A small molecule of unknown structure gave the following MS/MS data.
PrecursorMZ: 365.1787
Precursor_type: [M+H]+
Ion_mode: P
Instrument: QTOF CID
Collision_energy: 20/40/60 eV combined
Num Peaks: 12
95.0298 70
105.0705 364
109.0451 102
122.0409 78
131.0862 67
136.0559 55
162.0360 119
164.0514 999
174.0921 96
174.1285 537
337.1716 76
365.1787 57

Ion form [M+H]+; neutral M computed as 365.1787 - 1.0073 = 364.1714.
Formula: C21H21FN4O, +4.1 ppm, RDBE 13 (one of 63 candidates at 10 ppm).
Fragment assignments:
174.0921 C11H12NO+, loss of C10H10FN3
109.0451 C7H6F+, loss of C14H16N4O; fluorobenzyl
95.0298 C6H4F+, loss of C15H18N4O
It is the C21H21FN4O compound drawn as Cc1ccccc1C1CCN(C(=O)c2cn(-c3ccc(F)cc3)nn2)CC1.
